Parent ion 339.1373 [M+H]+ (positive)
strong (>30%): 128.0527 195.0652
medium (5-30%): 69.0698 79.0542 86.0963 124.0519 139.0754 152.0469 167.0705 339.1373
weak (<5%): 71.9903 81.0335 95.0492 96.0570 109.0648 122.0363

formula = C16H22N2O4S
smiles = COc1cc(C(=O)NC(=S)N2CCCCC2)cc(OC)c1OC
instrument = Orbitrap ID-X
collision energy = stepped or merged NCE 15/20/60
